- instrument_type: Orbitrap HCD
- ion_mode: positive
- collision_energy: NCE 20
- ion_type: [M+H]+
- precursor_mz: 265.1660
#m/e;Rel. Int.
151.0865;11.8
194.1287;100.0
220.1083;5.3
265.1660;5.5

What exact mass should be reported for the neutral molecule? 264.1586. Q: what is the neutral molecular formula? C13H20N4O2. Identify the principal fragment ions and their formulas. 220.1083 C11H14N3O2+, 194.1287 C10H16N3O+, 151.0865 C8H11N2O+. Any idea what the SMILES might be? CCNC(=O)N1CCN(c2cc(OC)ccn2)CC1.
